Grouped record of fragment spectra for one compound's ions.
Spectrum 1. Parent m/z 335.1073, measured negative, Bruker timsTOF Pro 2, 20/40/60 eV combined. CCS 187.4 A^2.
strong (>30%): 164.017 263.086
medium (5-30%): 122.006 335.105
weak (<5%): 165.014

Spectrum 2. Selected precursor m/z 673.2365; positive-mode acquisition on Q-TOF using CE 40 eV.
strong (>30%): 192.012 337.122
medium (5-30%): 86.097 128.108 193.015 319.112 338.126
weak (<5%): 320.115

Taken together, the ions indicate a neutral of 336.1146 from 335.1073 as [M-H]-, 336.1146 from 673.2365 as [2M+H]+.
What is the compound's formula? C16H20N2O4S
Key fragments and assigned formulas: from the [M-H]- precursor, 263.086 C13H15N2O2S-, 164.017 C8H6NOS-, 122.006 C6H4NS-
What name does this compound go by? 3-[N-(2-methylpropyl)-1-(3-oxo-3,4-dihydro-2H-1,4-benzothiazin-6-yl)formamido]propanoic acid
Q: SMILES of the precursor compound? CC(C)CN(CCC(=O)O)C(=O)c1ccc2c(c1)NC(=O)CS2
